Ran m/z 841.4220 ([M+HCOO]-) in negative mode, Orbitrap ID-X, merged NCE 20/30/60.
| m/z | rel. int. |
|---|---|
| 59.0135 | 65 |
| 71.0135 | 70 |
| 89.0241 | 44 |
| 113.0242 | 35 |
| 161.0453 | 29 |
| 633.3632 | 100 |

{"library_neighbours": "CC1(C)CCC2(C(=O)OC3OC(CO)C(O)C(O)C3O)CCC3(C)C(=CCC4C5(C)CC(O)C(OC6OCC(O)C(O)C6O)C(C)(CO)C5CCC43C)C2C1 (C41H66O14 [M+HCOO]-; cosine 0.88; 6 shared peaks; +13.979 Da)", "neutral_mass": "796.4245", "formula": "C41H64O15", "fragments": "633.3632 C35H53O10-, 71.0135 C3H3O2-, 59.0135 C2H3O2-", "smiles": "CC1(C=O)CCC2(C(=O)OC3OC(CO)C(O)C(O)C3O)CCC3(C)C(=CCC4C5(C)CC(O)C(OC6OCC(O)C(O)C6O)C(C)(CO)C5CCC43C)C2C1"}
